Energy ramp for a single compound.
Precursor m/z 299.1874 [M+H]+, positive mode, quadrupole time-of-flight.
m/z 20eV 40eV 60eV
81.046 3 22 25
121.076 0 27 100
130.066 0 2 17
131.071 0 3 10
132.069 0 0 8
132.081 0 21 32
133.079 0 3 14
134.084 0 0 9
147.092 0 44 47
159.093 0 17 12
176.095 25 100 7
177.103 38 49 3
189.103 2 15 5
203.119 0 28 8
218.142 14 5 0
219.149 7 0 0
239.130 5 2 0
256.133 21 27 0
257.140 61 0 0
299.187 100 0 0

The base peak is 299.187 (C17H23N4O+) when the collision energy is low and 121.076 (C7H9N2+) when it is high.
- List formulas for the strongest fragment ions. 257.140 C14H17N4O+, 256.133 C14H16N4O+, 189.103 C11H13N2O+, 177.103 C10H13N2O+, 176.095 C10H12N2O+, 159.093 C10H11N2+, 147.092 C9H11N2+, 132.081 C9H10N+
- Elemental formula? C17H22N4O
- Translate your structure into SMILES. c1(NCc2ccnn2C(C)C)ccc2c(c1)CCCC(=O)N2
